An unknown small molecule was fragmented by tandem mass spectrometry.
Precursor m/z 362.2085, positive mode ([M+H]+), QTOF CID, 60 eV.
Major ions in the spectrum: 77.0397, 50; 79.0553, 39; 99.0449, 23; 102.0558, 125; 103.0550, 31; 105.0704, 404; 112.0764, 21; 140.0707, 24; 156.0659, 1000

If [M+H]+ is correct, the neutral compound is 362.2085 - 1.0073 = 361.2012 Da.
Mass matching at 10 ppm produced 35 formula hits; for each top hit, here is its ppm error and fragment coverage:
C12H27N9O2S +1.1 ppm, 100%
C19H27N3O4 +3.0 ppm, 100%
C13H28N7O3P +5.8 ppm, 100%
Tie-break: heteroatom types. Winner C19H27N3O4 (+3.0 ppm, RDBE 8); runner-up C12H27N9O2S needs more element kinds.
Interpreting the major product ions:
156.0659 C7H10NO3+, loss of C12H18N2O
105.0704 C8H9+, loss of C11H19N3O4
103.0550 C8H7+, loss of C11H21N3O4
102.0558 C4H8NO2+, loss of C15H20N2O2
79.0553 C6H7+, loss of C13H21N3O4
77.0397 C6H5+, loss of C13H23N3O4; phenyl
Putative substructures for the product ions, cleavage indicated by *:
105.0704 *Cc1ccc(C)cc1
103.0550 *Cc1ccc(C)cc1
102.0558 *CCN(*)CC(=O)O
79.0553 *c1ccc(*)cc1
Assigned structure Cc1ccc(CN2CC(C(=O)N(CCN(C)C)CC(=O)O)CC2=O)cc1; molecular formula C19H27N3O4.
Stereochemistry: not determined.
